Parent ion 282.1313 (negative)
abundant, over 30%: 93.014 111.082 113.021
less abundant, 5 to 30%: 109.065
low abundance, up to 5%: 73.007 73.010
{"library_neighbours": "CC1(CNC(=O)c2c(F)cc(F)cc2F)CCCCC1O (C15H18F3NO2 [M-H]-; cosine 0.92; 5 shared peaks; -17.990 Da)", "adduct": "[M-H]-", "formula": "C15H19F2NO2", "smiles": "CC1(CNC(=O)c2cccc(F)c2F)CCCCC1O", "instrument": "Bruker timsTOF Pro 2", "collision_energy": "40 eV", "ccs": "165.7"}
